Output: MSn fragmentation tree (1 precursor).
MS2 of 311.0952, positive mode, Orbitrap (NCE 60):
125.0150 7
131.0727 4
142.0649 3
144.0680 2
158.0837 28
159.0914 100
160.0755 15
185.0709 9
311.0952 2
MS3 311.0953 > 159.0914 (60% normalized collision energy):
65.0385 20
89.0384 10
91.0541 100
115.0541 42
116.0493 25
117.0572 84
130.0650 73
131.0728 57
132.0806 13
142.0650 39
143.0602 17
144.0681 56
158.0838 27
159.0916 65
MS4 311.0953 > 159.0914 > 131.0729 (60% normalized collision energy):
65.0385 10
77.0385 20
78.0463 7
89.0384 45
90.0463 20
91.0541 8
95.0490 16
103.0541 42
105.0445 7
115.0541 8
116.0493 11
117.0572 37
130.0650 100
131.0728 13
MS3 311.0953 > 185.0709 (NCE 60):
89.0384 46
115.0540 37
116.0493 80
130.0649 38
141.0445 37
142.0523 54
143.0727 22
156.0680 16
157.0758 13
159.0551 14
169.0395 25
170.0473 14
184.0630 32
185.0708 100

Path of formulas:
C18H16ClN2O+ -(C8H5ClO)-> C10H11N2+ -(CH2N)-> C9H9N+
C18H16ClN2O+ -(C7H7Cl)-> C11H9N2O+
{"adduct": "[M+H]+", "formula": "C18H15ClN2O", "smiles": "Cc1ccc2c(NC(=O)Cc3ccc(Cl)cc3)cccc2n1", "name": "2-(4-chlorophenyl)-N-(2-methylquinolin-5-yl)acetamide"}
